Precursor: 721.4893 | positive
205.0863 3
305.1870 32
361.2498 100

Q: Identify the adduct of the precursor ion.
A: [2M+H]+
Q: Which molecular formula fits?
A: C21H32N2O3
Q: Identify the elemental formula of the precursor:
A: C42H65N4O6+
Q: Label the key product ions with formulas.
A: 361.2498 C21H33N2O3+, 305.1870 C17H25N2O3+, 205.0863 C12H13O3+
Q: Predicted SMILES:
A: CC(C)(C)N1CCC(NC(=O)c2ccccc2OCC2CCCO2)CC1
Q: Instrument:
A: Bruker timsTOF Pro 2
Q: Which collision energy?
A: stepped 20/40/60 eV
Q: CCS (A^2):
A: 273.4
